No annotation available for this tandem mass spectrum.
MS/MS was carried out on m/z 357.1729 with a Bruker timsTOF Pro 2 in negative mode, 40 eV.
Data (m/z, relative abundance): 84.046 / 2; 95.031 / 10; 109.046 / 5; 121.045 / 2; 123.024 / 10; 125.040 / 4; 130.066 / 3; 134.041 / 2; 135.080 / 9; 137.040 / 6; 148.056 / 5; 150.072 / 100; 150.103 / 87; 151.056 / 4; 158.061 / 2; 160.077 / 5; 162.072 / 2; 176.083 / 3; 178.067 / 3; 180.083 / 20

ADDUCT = [M-H]-
NEUTRAL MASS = 358.1805
PRECURSOR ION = C19H22FN4O2-
FRAGMENTS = 180.083 C10H11FNO-, 150.103 C8H12N3-, 150.072 C9H9FN-
FORMULA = C19H23FN4O2
RDBE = 10
GROUPS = urea, benzene ring, morpholine, pyrimidine, aryl fluoride
SMILES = CC(C)(C)c1ncc(NC(=O)N2CCOC(c3cccc(F)c3)C2)cn1
